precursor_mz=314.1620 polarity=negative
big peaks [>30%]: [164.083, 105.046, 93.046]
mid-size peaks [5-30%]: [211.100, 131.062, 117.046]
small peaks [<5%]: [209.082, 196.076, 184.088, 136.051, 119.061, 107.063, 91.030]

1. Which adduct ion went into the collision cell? [M-H]-
2. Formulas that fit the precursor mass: C16H21N5O2 (-0.8 ppm), C8H23ClFN9O (-1.7 ppm), C9H26FN7S2 (+5.6 ppm), C14H26N3O3P (-6.0 ppm), C11H27FN3O4P (-9.7 ppm); 22 CHNOPSFCl formulas within 10 ppm
3. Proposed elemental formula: C16H21N5O2
4. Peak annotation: 164.083 C8H10N3O-; 105.046 C6H5N2-; 93.046 C5H5N2-
5. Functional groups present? amide, methoxy, pyridine, pyrrolidine, imidazole
6. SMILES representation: CCNC(=O)c1ccc(N2CC(OC)CC2c2ncc[nH]2)nc1
7. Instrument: Bruker timsTOF Pro 2
8. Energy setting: 40 eV
9. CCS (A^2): 183.8
